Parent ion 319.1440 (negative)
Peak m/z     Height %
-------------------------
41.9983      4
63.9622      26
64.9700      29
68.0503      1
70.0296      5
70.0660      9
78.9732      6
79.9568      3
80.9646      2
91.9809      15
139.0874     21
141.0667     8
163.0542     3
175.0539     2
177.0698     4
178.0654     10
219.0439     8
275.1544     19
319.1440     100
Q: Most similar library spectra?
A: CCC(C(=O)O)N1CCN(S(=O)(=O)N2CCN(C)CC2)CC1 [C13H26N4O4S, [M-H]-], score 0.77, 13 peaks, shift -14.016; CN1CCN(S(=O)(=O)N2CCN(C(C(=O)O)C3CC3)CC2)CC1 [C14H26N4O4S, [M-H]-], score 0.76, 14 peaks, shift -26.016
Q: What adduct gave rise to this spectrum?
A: [M-H]-
Q: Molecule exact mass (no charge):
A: 320.1518
Q: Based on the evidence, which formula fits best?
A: C12H24N4O4S
Q: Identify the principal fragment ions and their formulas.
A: 275.1544 C11H23N4O2S-; 178.0654 C5H12N3O2S-; 141.0667 C6H9N2O2-; 139.0874 C7H11N2O-; 91.9809 CH2NO2S-; 70.0660 C4H8N-; 64.9700 HO2S-; 63.9622 O2S-
Q: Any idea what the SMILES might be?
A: CC(C(=O)O)N1CCN(S(=O)(=O)N2CCN(C)CC2)CC1
Q: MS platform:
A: Orbitrap ID-X, MSn scans merged into one pseudo-MS2
Q: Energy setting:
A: stepped or merged NCE 20/40/45/60
